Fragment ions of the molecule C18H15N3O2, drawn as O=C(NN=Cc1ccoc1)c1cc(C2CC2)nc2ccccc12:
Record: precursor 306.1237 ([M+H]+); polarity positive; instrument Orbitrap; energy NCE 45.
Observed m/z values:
-----
(168.0808 8) "C12H10N+"
(169.0887 62) "C12H11N+"
(170.0964 56) "C12H12N+"
(184.0995 14) "C12H12N2+"
(185.1074 8) "C12H13N2+"
(187.0502 5)
(195.0916 23) "C13H11N2+"
(201.0658 6)
(211.0866 100) "C13H11N2O+"
(212.0943 5) "C13H12N2O+"
(213.1023 40) "C13H13N2O+"
(223.1230 13)
(250.1333 6) "C16H16N3+"
(251.1176 6)
(278.1291 32) "C17H16N3O+"
(306.1240 6) "C18H16N3O2+"
-----
